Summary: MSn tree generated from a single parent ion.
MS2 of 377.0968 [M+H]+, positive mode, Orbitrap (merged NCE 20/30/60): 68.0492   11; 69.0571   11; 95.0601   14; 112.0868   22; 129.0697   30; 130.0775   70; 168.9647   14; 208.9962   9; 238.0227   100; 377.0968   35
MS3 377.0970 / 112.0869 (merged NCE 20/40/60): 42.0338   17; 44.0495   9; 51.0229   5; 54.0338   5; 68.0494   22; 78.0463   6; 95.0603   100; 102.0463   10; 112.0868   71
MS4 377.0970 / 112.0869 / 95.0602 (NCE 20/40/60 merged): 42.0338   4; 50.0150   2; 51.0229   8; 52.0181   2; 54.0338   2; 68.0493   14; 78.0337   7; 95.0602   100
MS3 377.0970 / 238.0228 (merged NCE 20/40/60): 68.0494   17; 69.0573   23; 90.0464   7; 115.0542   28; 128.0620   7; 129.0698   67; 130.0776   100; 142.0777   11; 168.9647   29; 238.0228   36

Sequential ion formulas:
C17H22BrN4O+, minus C12H12BrNO gives C5H10N3+, minus H3N gives C5H7N2+
C17H22BrN4O+, minus C6H9N3O gives C11H13BrN+
- Neutral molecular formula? C17H21BrN4O
- Output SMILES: c1cc(Br)cc(C2CCCN2CC(=O)Nc2c(C)n[nH]c2C)c1
- Name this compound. 2-[2-(3-bromophenyl)pyrrolidin-1-yl]-N-(3,5-dimethyl-1H-pyrazol-4-yl)acetamide
